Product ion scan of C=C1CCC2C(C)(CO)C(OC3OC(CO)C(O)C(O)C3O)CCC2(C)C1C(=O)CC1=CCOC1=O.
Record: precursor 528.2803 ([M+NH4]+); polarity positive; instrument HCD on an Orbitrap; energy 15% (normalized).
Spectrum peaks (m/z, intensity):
peak_mz = [165.055, 173.133, 177.091, 189.164, 191.143, 209.154, 255.138, 273.149, 295.169, 301.181, 313.180, 331.190, 349.201];
int = [4, 19, 5, 6, 21, 5, 6, 91, 11, 9, 71, 100, 98];
